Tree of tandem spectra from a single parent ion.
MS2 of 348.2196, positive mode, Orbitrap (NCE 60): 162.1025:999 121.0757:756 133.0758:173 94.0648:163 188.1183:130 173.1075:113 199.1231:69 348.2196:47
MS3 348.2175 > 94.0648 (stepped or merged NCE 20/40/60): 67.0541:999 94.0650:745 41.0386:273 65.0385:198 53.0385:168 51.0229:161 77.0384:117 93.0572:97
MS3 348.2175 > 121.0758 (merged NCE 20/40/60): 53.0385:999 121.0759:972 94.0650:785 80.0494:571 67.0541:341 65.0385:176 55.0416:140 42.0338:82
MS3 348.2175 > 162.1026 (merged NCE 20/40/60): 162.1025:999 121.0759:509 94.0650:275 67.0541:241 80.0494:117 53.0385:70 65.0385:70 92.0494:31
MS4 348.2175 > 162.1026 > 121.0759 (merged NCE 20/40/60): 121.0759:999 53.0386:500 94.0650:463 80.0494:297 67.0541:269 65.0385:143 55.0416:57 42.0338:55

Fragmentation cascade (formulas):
C21H26N5+ -(C14H17N3)-> C7H9N2+
C21H26N5+ -(C12H14N2)-> C9H12N3+ -(C2H3N)-> C7H9N2+
Precursor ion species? [M+H]+. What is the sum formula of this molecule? C21H25N5. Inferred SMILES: CC(C)c1nc2ccccc2n1C1CN(c2nc(C)nc3c2CCC3)C1.
